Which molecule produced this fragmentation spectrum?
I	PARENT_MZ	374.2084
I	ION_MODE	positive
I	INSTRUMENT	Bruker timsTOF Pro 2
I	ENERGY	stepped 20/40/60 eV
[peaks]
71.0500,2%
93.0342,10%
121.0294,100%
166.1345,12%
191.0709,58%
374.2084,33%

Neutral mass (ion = [M+H]+): 374.2084 - 1.0073 = 373.2011 Da.
Q: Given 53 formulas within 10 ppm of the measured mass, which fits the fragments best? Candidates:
C17H28FN3O5 -0.5 ppm, 100%
C13H27N9O2S +0.8 ppm, 100%
C20H27N3O4 +2.6 ppm, 100%
C10H25F2N9O4 +3.7 ppm, 100%
C15H28ClN7O2 +4.9 ppm, 100%
Parsimony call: C20H27N3O4 (+2.6 ppm, RDBE 9) beats C17H28FN3O5, which covers the fragments equally but needs more heteroatom kinds.
Top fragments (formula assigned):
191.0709 C11H11O3+, loss of C9H17N3O
166.1345 C9H16N3+, loss of C11H12O4
121.0294 C7H5O2+, loss of C13H23N3O2
93.0342 C6H5O+, loss of C14H23N3O3
Annotation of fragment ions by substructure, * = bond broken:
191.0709 *C(=O)c1ccc(OC2CCOC2)cc1
121.0294 *Oc1ccc(C(*)=O)cc1
93.0342 *Oc1ccc(*)cc1
Note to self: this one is O=C(c1ccc(OC2CCOC2)cc1)N1CCC(N2CCCNC2=O)CC1, C20H27N3O4.
